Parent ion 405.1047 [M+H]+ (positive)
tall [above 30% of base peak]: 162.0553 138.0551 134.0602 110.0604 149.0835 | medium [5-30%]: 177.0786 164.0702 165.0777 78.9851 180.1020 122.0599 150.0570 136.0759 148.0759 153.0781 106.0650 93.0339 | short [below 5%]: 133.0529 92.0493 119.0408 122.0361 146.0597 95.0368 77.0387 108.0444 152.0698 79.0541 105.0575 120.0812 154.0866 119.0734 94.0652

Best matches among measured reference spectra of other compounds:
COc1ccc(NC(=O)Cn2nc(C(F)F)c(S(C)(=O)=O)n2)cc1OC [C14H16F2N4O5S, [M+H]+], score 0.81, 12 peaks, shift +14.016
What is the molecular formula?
C15H18F2N4O5S
What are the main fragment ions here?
164.0702 C9H10NO2+, 162.0553 C9H8NO2+, 138.0551 C7H8NO2+, 134.0602 C8H8NO+, 110.0604 C6H8NO+
Molecule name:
2-[4-(difluoromethyl)-5-methanesulfonyl-2H-1,2,3-triazol-2-yl]-N-(3,4-dimethoxyphenyl)propanamide
Inferred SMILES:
COc1ccc(NC(=O)C(C)n2nc(C(F)F)c(S(C)(=O)=O)n2)cc1OC
Instrument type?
Bruker timsTOF Pro 2
Which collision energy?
60 eV
Collision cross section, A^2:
190.8
